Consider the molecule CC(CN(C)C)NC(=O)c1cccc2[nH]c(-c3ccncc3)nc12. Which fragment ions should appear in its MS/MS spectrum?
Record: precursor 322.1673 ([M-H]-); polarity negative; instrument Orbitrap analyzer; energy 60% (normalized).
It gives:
41.998 (3, CNO-), 115.030 (8, C7H3N2-), 168.056 (10, C10H6N3-), 169.064 (16, C10H7N3-), 193.064 (100, C12H7N3-), 194.071 (54, C12H8N3-), 220.088 (3), 237.077 (3, C13H9N4O-), 263.092 (49, C15H11N4O-)
